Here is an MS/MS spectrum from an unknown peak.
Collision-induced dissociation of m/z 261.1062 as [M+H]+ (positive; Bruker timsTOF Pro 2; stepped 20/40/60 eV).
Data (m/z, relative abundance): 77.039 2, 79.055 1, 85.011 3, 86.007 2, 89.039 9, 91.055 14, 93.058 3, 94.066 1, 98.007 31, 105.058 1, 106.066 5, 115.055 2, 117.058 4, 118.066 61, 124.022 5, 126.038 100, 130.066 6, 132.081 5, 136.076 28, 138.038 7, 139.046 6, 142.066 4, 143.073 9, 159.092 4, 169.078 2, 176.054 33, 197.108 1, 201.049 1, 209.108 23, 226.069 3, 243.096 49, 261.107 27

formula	C14H16N2OS
smiles	OCc1cccc(NCc2cnc(C3CC3)s2)c1
name	(3-{[(2-cyclopropyl-1,3-thiazol-5-yl)methyl]amino}phenyl)methanol
